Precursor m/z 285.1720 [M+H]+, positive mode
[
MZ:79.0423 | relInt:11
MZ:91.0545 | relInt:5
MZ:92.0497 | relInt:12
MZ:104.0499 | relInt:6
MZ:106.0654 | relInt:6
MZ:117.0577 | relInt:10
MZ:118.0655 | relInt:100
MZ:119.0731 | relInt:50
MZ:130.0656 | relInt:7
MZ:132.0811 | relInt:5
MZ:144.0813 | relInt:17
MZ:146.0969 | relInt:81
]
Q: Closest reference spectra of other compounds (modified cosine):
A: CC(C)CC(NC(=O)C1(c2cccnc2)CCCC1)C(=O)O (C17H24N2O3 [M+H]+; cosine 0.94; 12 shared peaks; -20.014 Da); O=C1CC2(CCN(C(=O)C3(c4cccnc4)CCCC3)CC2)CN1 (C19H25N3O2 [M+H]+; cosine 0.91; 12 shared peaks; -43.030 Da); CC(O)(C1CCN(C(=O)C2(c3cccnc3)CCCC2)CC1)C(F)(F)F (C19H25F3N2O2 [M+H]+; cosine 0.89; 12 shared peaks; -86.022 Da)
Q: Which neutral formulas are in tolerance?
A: C8H22ClFN8 (+2.6 ppm), C15H25ClN2O (-2.9 ppm), C16H20N4O (+3.6 ppm), C16H28S2 (+5.2 ppm), C11H26FN2O3P (-6.3 ppm); 16 CHNOPSFCl formulas within 10 ppm
Q: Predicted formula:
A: C16H20N4O
Q: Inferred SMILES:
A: O=C(NCCc1cn[nH]c1)C1(c2cccnc2)CCCC1
Q: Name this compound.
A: N-[2-(1H-pyrazol-4-yl)ethyl]-1-(pyridin-3-yl)cyclopentane-1-carboxamide
Q: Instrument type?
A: Bruker timsTOF Pro 2
Q: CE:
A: 60 eV
Q: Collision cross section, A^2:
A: 164.1
